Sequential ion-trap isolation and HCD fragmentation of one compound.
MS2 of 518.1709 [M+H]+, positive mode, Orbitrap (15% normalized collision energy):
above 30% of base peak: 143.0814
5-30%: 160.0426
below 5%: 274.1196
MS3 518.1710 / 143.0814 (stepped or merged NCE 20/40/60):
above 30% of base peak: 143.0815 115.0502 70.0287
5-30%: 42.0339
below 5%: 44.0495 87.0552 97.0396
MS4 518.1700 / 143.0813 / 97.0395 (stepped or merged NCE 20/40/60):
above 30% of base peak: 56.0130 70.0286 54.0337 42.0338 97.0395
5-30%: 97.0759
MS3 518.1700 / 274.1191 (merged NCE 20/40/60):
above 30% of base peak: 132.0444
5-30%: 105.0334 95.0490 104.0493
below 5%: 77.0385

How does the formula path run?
C23H28N5O7S+, minus C17H17N3O5S gives C6H11N2O2+, minus C2H6O gives C4H5N2O+
C23H28N5O7S+, minus C9H12N2O4S gives C14H16N3O3+
Q: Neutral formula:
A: C23H27N5O7S
Q: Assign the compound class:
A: Organic acids and derivatives > Carboxylic acids and derivatives > Amino acids, peptides, and analogues
Q: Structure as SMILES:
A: CCN1CCN(C(=O)NC(C(=O)NC2C(=O)N3C2SC(C)(C)C3C(=O)O)c2ccccc2)C(=O)C1=O
Q: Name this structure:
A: piperacillin
